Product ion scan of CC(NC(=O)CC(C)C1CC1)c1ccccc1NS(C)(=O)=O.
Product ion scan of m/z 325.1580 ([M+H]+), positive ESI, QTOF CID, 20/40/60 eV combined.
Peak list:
69.070 (29), 83.086 (76), 85.102 (29), 86.097 (115), 91.055 (64), 104.050 (26), 111.081 (61), 118.066 (228), 119.074 (694), 128.108 (999), 198.059 (78), 325.159 (195)
Collision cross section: 172.4
